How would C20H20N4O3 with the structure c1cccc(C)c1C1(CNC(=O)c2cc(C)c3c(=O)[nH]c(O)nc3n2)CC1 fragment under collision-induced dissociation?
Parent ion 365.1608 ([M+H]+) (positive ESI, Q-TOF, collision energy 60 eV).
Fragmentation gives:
204.0412:35
186.0314:40
176.0468:13
161.0353:6
158.0365:12
148.0512:6
133.0406:16
130.0776:31
130.0409:7
129.0711:16
128.0634:6
120.0564:6
117.0704:89
115.0547:100
105.0703:39
105.0454:7
103.0548:3
91.0548:49
90.0336:4
77.0388:5
